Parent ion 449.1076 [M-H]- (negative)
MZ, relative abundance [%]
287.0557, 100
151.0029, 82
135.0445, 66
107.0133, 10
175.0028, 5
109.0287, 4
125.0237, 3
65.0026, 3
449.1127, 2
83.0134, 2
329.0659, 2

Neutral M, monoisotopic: 450.1162
Formulas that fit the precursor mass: C15H26ClF3N4O2S2 (+2.4 ppm), C13H14F4N10O4 (+2.9 ppm), C21H22O11 (-3.0 ppm), C15H21ClF2N8O2S (-3.6 ppm), C16H19N8O6P (-3.6 ppm); 164 CHNOPSFCl formulas within 5 ppm
What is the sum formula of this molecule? C21H22O11
Precursor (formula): C21H21O11-
What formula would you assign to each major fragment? 287.0557 C15H11O6-, 175.0028 C9H3O4-, 151.0029 C7H3O4-, 135.0445 C8H7O2-, 125.0237 C6H5O3-, 109.0287 C6H5O2-, 107.0133 C6H3O2-
Chemical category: Phenylpropanoids and polyketides > Flavonoids > Flavonoid glycosides
Give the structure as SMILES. O=C1CC(c2ccc(O)c(O)c2)Oc2cc(OC3OC(CO)C(O)C(O)C3O)cc(O)c21
Give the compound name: Eriodictyol-7-O-glucoside
Taxa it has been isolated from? Viscum coloratum, Viscum articulatum, Mentha x piperita, among others
Which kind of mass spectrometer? Orbitrap ID-X
Energy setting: merged NCE 20/30/60
